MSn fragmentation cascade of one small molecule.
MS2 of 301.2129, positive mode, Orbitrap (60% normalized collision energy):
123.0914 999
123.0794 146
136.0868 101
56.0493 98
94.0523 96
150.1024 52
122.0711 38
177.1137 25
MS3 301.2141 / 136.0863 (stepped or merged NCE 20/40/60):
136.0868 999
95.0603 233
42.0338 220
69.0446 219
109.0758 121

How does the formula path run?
C16H25N6+, minus C9H15N3 gives C7H10N3+
Q: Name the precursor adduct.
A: [M+H]+
Q: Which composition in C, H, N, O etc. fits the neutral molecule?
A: C16H24N6
Q: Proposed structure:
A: Cc1nccc(N2CCN(Cc3c(C)nn(C)c3C)CC2)n1
